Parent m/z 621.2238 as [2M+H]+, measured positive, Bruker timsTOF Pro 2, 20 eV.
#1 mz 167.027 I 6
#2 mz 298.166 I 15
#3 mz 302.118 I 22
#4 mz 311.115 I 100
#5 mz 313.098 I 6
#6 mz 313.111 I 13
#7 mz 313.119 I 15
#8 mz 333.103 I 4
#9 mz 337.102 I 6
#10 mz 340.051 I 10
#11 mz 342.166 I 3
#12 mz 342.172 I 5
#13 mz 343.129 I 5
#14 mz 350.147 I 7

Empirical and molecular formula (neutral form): C15H19ClN2O3
Structure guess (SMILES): Cc1cc(C(=O)N2CCCC(O)(C(N)=O)C2)c(C)cc1Cl
